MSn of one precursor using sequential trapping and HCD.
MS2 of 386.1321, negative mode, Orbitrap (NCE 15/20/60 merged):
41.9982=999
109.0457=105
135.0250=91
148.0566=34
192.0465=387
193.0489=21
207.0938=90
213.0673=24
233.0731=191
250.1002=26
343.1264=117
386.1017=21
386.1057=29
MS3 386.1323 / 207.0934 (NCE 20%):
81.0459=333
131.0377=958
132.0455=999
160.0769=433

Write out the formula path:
C20H18F2N3O3-, minus C9H6FNO2 gives C11H12FN2O-
Q: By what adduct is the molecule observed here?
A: [M-H]-
Q: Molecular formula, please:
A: C20H19F2N3O3
Q: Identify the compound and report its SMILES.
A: O=C(Cc1cccc(F)c1)NCC(=O)N1CCNC(=O)C1c1ccccc1F
